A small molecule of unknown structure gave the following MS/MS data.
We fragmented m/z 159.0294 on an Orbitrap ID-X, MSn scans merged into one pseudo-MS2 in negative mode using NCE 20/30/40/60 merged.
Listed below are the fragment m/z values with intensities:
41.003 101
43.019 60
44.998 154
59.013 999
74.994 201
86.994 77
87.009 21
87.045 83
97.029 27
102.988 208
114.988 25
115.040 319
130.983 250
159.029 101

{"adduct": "[M-H]-", "formula": "C6H8O5", "smiles": "O=C(O)CCCC(=O)C(=O)O", "name": "2-Oxoadipic acid"}
